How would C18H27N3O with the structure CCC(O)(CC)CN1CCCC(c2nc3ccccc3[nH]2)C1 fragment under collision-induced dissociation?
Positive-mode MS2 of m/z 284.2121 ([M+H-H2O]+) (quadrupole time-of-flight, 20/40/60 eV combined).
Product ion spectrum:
Mz: [92.0496, 96.0814, 119.0613, 122.0971, 126.1283, 131.0605, 132.0672, 133.0773, 145.0765, 152.1445, 156.0678, 166.1597, 171.0916, 173.1067, 185.1084, 200.1175, 284.2128]
I: [0.038, 0.053, 0.021, 0.147, 0.130, 0.049, 0.064, 0.027, 0.305, 0.051, 0.039, 0.074, 0.078, 0.109, 0.061, 0.028, 1.000]
assignment: [null, "C6H10N+", "C7H7N2+", "C8H12N+", "C8H16N+", "C8H7N2+", "C8H8N2+", "C8H9N2+", "C9H9N2+", "C10H18N+", "C10H8N2+", "C11H20N+", "C11H11N2+", "C11H13N2+", "C12H13N2+", "C12H14N3+", "C18H26N3+"]
